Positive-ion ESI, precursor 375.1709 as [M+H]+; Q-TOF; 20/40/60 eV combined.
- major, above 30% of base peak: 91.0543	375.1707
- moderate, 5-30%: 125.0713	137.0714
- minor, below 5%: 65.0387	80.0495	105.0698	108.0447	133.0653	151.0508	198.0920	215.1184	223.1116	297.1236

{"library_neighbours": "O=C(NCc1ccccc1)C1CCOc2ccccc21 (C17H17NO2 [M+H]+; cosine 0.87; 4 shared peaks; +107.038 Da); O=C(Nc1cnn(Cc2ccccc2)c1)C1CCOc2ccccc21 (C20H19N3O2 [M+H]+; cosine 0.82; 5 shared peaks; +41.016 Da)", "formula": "C23H22N2O3", "fragments": "215.1184 C13H15N2O+; 137.0714 C7H9N2O+; 125.0713 C6H9N2O+; 91.0543 C7H7+", "diagnostic_ions": "91.0543 = benzyl/tropylium", "smiles": "O=C(NCc1ccnc(OCc2ccccc2)c1)C1COc2ccccc2C1"}
